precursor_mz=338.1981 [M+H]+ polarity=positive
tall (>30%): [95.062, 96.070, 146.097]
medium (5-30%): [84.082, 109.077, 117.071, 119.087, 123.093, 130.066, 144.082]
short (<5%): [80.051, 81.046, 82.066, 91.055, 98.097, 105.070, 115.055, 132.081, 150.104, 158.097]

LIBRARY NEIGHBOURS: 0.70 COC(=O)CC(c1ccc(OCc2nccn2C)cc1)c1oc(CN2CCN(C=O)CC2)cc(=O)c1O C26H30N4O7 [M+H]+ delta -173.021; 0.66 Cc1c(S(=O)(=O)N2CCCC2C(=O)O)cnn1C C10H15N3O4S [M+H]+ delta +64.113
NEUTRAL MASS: 337.1903
FORMULA: C19H23N5O
PRECURSOR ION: C19H24N5O+
FRAGMENTS: 146.097 C10H12N+, 96.070 C5H8N2+, 95.062 C5H7N2+
SMILES: Cc1nnc(C2Cc3ccccc3CN2CCCc2cncn2C)o1
NAME: 3-(5-methyl-1,3,4-oxadiazol-2-yl)-2-[3-(1-methyl-1H-imidazol-5-yl)propyl]-1,2,3,4-tetrahydroisoquinoline
INSTRUMENT: Bruker timsTOF Pro 2
COLLISION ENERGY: 60 eV
CCS: 177.9
